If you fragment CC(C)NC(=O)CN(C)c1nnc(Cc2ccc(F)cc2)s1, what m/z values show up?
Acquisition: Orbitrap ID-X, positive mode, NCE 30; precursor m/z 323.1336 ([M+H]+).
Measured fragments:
109.0455 / 0.024 C7H6F+
163.0667 / 0.033
193.0229 / 0.058 C9H6FN2S+
236.0650 / 1.000 C11H11FN3S+
264.0597 / 0.177 C12H11FN3OS+
